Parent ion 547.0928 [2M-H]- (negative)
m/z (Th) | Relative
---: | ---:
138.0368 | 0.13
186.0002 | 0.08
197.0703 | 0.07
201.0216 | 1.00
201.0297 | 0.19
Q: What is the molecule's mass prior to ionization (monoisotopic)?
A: 274.0511
Q: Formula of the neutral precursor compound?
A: C11H14O6S
Q: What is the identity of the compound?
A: 3-(3,4-dimethoxybenzenesulfonyl)propanoic acid
Q: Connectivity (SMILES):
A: COc1ccc(S(=O)(=O)CCC(=O)O)cc1OC
Q: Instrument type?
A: Bruker timsTOF Pro 2
Q: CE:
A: 40 eV
Q: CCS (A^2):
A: 210.9
